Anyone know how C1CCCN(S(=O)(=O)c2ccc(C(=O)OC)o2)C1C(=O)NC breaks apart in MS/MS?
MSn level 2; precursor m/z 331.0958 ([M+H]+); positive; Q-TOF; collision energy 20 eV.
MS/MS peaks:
{"mz": [84.0810,177.0696,205.0648,272.0595,274.0570,331.0969],
 "abundance": [5,12,10,100,7,7],
 "annotation": ["C5H10N+","C6H13N2O2S+","C7H13N2O3S+","C11H14NO5S+","","C13H19N2O6S+"]}
Collision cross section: 165.9
